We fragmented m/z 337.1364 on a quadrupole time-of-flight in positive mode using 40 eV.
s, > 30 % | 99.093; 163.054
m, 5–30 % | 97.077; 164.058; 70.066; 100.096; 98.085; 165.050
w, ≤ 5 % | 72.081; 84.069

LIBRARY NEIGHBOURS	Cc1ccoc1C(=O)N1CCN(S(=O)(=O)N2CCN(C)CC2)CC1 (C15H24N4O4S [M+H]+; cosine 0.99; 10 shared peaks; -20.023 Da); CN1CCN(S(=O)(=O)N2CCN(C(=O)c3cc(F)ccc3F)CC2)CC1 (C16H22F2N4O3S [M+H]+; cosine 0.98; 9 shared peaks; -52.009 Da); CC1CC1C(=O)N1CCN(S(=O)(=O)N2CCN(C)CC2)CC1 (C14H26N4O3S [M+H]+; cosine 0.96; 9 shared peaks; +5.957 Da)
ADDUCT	[M+H]+
FORMULA	C12H24N4O3S2
SMILES	CSCC(=O)N1CCN(S(=O)(=O)N2CCN(C)CC2)CC1
